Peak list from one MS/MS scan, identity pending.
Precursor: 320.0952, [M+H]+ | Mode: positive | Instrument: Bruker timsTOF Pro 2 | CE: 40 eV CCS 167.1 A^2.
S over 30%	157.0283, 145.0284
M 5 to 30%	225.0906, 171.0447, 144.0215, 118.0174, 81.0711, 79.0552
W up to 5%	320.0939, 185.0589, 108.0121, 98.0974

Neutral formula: C11H18ClN5O2S. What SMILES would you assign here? CS(=O)(=O)NC1CCCC1CNc1ncnc(N)c1Cl.
